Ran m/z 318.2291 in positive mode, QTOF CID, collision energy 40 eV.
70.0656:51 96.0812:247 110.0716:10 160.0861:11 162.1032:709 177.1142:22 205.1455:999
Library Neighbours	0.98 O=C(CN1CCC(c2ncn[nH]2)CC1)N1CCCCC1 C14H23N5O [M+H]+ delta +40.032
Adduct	[M+H]+
Candidate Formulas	C17H27N5O (+0.8 ppm), C17H35NS2 (+2.3 ppm), C15H32N3O2P (-4.4 ppm), C16H31NO5 (+5.0 ppm), C17H32FNOS (+9.3 ppm); 9 CHNOPSFCl formulas within 10 ppm
Formula	C17H27N5O
Fragments	205.1455 C11H17N4+, 162.1032 C9H12N3+, 96.0812 C6H10N+, 70.0656 C4H8N+
Rdbe	7
Smiles	n1c(C2CCN(CC(=O)N(CC)C3CC3)CC2)n[nH]c1C1CC1
